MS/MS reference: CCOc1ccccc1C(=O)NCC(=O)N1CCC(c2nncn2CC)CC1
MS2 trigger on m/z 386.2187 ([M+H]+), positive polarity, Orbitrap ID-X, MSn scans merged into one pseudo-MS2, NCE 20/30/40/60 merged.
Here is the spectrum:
LARGE (>30%): 181.145 [C9H17N4+]. MEDIUM (5-30%): 82.065 [C5H8N+]; 98.071 [C4H8N3+]; 121.028 [C7H5O2+]; 121.065 [C8H9O+]; 149.060 [C9H9O2+]; 164.118 [C9H14N3+]; 206.081 [C11H12NO3+].
